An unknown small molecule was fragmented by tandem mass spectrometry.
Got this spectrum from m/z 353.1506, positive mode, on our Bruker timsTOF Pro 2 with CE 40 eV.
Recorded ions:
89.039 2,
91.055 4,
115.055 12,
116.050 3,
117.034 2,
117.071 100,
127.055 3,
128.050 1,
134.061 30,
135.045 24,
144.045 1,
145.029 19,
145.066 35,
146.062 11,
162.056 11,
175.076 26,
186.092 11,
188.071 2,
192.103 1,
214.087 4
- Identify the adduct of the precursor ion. [M+H]+
- Provide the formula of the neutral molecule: C20H20N2O4
- Predicted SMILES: NC(=O)c1ccccc1CC(=O)N1CCCC1c1ccc2c(c1)OCO2
